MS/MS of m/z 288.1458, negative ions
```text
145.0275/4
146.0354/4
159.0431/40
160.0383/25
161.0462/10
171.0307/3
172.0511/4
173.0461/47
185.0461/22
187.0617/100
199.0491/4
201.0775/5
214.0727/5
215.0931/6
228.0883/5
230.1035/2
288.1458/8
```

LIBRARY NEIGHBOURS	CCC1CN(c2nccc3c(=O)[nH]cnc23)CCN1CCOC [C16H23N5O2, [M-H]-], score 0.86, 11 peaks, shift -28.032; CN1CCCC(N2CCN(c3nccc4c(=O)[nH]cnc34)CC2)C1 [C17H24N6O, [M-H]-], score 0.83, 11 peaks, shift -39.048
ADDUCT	[M-H]-
CANDIDATE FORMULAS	C9H20ClN9 (+0.2 ppm), C11H23ClF3N3 (-0.6 ppm), C14H27NOS2 (-1.1 ppm), C9H19F4N5O (+1.7 ppm), C14H19N5O2 (-2.8 ppm); 6 CHNOPSFCl formulas within 5 ppm
FORMULA	C14H19N5O2
FRAGMENTS	187.0617 C9H7N4O-; 173.0461 C8H5N4O-; 159.0431 C8H5N3O-
SMILES	COCCN1CCN(c2nccc3c(=O)[nH]cnc23)CC1
INSTRUMENT	Orbitrap ID-X
COLLISION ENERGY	NCE 60
